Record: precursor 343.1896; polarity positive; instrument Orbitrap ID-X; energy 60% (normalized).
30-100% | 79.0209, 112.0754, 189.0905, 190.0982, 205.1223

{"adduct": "[M]+", "formula": "C19H25N3O3", "fragments": "190.0982 C10H12N3O+; 189.0905 C12H13O2+; 112.0754 C6H10NO+", "smiles": "c1(C)c(C)c(O)c(C)c2c1OC(C)(C(=O)NCCn1cccn1)CC2"}
